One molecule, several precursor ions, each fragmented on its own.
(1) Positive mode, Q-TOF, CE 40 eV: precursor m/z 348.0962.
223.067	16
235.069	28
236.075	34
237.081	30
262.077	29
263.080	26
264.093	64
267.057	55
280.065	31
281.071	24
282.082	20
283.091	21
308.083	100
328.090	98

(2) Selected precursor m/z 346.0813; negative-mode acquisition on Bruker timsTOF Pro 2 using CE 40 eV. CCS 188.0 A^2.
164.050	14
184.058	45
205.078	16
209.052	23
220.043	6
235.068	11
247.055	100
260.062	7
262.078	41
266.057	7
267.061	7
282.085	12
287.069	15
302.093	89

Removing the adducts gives 347.0889 from 348.0962 as [M+H]+; 347.0886 from 346.0813 as [M-H]-.
1. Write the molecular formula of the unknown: C17H12F3N3O2
2. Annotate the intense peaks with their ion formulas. from the [M-H]- precursor, 302.093 C16H11F3N3-; 282.085 C16H10F2N3-; 262.078 C16H9FN3-; 260.062 C16H7FN3-; 235.068 C15H8FN2-
3. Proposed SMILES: Cn1cc(C=Cc2cc(C(=O)O)c3ccc(F)cc3n2)c(C(F)F)n1
